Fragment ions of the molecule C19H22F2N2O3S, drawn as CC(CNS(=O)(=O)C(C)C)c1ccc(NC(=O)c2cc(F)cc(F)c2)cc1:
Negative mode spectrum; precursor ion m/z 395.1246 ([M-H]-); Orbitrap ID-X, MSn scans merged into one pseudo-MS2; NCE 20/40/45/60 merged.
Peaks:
44.998 2
61.970 61
63.962 88
73.008 30
78.973 100
79.981 85
93.014 33
113.021 9
122.028 54
146.061 4
258.073 6
395.123 55
